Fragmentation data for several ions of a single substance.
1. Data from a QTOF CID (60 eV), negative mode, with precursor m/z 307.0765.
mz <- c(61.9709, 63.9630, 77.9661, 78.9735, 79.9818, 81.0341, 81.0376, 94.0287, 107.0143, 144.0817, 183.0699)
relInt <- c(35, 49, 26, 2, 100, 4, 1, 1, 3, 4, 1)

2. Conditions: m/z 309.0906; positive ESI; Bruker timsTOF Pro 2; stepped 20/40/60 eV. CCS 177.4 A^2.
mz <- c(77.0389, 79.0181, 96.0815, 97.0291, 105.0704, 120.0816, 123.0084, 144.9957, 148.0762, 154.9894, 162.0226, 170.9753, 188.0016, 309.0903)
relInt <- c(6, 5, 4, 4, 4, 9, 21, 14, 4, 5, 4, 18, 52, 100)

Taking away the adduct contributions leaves 308.0838 from 307.0765 as [M-H]-, 308.0833 from 309.0906 as [M+H]+.
FORMULA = C14H16N2O4S
FRAGMENTS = from the [M+H]+ precursor, 188.0016 C6H6NO4S+, 170.9753 C6H3O4S+, 144.9957 C5H5O3S+, 120.0816 C8H10N+, 77.0389 C6H5+
SMILES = CCc1ccc(NC(=O)c2cc(S(N)(=O)=O)c(C)o2)cc1
